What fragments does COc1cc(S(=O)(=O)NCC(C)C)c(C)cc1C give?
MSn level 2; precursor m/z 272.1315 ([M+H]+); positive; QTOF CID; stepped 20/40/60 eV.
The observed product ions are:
77.039 117 C6H5+
79.055 78
91.055 294 C7H7+
103.055 117 C8H7+
105.071 122 C8H9+
120.057 79 C8H8O+
135.081 999 C9H11O+
199.043 77 C9H11O3S+
